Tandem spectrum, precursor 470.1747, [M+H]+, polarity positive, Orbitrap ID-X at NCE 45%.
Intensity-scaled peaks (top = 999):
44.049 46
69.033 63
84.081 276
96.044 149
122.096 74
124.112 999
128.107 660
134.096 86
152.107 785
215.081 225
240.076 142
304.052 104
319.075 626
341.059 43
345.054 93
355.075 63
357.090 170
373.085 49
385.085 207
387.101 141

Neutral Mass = 469.1681
Formula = C24H25ClFN5O2
Fragments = 152.107 C9H14NO+; 124.112 C8H14N+; 84.081 C5H10N+
Diagnostic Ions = 84.081 = tetrahydropyridinium (piperidine type)
Class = Benzodiazines
Groups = amide, methoxy, tertiary amine, aniline nitrogen, benzene ring, piperidine, pyrimidine
Smiles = COc1cc2ncnc(Nc3ccc(F)c(Cl)c3)c2cc1NC(=O)C=CCN1CCCCC1
Name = Dacomitinib
